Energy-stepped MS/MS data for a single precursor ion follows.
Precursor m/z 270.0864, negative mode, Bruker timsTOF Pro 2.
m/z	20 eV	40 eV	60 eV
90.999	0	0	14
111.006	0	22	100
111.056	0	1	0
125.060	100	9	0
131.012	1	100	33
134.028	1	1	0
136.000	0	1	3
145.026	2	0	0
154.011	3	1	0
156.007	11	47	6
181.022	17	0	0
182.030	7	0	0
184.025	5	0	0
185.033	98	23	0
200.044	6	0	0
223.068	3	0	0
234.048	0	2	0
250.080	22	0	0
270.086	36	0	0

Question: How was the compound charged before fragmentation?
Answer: [M-H]-
Question: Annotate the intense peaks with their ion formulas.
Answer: 250.080 C12H10F2N3O-, 131.012 C6H2F3-, 111.006 C6HF2-, 90.999 C6F-
Question: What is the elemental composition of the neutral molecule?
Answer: C12H12F3N3O
Question: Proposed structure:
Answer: CC(C)c1nnc(NCc2cc(F)c(F)c(F)c2)o1
